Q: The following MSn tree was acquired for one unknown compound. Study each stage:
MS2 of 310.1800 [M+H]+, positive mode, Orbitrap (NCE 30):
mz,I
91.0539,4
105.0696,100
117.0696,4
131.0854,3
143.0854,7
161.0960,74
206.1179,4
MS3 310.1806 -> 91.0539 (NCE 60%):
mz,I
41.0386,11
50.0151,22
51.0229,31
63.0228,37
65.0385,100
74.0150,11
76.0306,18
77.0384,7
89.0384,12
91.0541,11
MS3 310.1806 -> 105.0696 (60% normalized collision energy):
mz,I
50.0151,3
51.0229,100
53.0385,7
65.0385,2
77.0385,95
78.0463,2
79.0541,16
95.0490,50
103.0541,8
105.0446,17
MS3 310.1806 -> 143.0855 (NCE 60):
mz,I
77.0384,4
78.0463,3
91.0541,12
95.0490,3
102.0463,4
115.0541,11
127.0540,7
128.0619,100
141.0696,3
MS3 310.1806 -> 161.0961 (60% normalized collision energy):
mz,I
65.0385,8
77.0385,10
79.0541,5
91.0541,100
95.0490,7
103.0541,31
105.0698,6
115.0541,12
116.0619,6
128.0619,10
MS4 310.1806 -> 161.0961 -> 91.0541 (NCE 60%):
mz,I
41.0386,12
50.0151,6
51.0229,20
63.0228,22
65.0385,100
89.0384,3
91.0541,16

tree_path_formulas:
C20H24NO2+ -(C13H17NO2)-> C7H7+
C20H24NO2+ -(C12H15NO2)-> C8H9+
C20H24NO2+ -(C9H13NO2)-> C11H11+
C20H24NO2+ -(C9H11NO)-> C11H13O+ -(C4H6O)-> C7H7+
FORMULA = C20H23NO2
SMILES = CC(NC(=O)C1(c2ccccc2)CCOCC1)c1ccccc1
